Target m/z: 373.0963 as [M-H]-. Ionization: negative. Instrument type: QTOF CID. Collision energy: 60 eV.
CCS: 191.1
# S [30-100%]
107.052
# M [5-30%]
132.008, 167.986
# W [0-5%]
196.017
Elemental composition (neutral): C19H19ClN2O4
Interpreted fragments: 167.986 C7H3ClNO2-, 132.008 C7H2NO2-, 107.052 C7H7O-
Best-matching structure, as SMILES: Cc1ccc(OCCNC(=O)CCn2c(=O)oc3cc(Cl)ccc32)cc1
